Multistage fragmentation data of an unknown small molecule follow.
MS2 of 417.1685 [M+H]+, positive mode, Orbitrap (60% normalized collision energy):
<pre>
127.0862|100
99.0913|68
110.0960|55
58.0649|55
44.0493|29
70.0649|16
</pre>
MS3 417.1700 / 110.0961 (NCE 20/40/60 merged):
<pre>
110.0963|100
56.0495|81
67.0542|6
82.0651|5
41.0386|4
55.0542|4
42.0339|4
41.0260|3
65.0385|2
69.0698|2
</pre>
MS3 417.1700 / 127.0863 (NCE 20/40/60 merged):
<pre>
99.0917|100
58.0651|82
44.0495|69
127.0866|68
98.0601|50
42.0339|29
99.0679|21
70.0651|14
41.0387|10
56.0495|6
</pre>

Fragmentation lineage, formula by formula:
C21H26ClN4O3+, minus C14H14ClN3O3 gives C7H12N+
C21H26ClN4O3+, minus C15H15ClN2O2 gives C6H11N2O+
1. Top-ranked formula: C21H25ClN4O3
2. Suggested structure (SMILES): N(C(=O)Cc1coc(-c2ccc(Cl)cc2)n1)C1CCN(C2CCN(C)C2=O)CC1
